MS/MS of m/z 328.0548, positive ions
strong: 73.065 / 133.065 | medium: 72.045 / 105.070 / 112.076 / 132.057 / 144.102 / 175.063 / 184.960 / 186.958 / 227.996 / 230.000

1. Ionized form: [M+H]+
2. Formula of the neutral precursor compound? C14H18BrNO3
3. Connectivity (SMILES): CCC(OC)C(=O)N1CCOc2ccc(Br)cc2C1
4. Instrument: Bruker timsTOF Pro 2
5. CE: 40 eV
6. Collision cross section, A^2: 163.5
